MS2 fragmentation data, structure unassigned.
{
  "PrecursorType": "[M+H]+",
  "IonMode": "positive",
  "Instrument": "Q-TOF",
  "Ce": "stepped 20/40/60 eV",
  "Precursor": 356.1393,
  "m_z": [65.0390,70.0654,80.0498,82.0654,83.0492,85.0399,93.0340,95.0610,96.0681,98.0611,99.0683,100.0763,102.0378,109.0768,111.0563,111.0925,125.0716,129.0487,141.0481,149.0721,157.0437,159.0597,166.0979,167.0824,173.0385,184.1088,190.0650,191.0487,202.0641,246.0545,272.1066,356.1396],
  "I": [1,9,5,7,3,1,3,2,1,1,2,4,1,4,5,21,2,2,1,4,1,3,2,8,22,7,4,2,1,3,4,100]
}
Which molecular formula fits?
C14H21N5O4S
Canonical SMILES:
Cc1noc(C2CCC(CNS(=O)(=O)c3c[nH]c(C(C)C)n3)O2)n1
